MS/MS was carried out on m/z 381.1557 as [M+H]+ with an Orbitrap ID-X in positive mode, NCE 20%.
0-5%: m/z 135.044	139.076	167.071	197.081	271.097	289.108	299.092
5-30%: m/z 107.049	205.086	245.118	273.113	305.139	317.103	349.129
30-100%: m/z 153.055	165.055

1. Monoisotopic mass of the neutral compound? 380.1471
2. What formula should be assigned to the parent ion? C19H25O8+
3. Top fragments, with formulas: 349.129 C18H21O7+; 317.103 C17H17O6+; 273.113 C16H17O4+; 165.055 C9H9O3+; 153.055 C8H9O3+
4. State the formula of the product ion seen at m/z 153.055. C8H9O3+
5. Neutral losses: CH4O (methanol) to 349.129
6. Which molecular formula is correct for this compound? C19H24O8
7. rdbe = 8
8. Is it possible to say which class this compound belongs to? Benzene and substituted derivatives / Benzoic acids and derivatives
9. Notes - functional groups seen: ester; ketone; phenol; alcohol; methoxy; benzene ring
10. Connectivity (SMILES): COC(=O)c1c(C)cc(O)c(C)c1OC1C(=O)C(C)=C(O)C(O)C1(C)OC
11. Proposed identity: methyl 2-(4,5-dihydroxy-6-methoxy-3,6-dimethyl-2-oxocyclohex-3-en-1-yl)oxy-4-hydroxy-3,6-dimethylbenzoate
12. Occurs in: Penicillium roseopurpureum
